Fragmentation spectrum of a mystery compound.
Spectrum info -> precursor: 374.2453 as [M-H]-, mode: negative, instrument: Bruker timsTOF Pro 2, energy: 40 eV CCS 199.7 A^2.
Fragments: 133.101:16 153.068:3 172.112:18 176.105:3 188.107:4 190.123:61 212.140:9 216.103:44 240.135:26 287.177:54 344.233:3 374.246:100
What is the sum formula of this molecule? C21H33N3O3
Structure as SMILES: CC(C)(C)c1ccc(C(=O)NCC(=O)NCC(C)(C)N2CCOCC2)cc1
